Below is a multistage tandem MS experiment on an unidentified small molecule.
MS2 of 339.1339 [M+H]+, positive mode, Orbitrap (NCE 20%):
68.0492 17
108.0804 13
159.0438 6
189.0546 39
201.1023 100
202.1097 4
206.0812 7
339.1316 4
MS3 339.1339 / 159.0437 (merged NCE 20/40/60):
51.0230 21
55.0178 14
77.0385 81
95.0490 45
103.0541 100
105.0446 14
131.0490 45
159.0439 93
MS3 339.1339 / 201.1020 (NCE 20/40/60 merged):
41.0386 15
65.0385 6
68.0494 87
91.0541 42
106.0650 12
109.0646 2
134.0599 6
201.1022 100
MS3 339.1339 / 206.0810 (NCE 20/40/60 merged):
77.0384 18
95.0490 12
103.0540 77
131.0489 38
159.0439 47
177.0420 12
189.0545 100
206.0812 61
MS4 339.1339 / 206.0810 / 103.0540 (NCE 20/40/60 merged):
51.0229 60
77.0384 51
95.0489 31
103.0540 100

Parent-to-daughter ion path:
C19H19N2O4+, minus C9H12N2O2 gives C10H7O2+
C19H19N2O4+, minus C7H6O3 gives C12H13N2O+
C19H19N2O4+, minus C8H7NO gives C11H12NO3+, minus C3H5NO3 gives C8H7+
Formula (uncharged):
C19H18N2O4
Give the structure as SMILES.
C(C#CCOc1ccc2c(c1)OCO2)NC(=O)Nc1ccccc1C
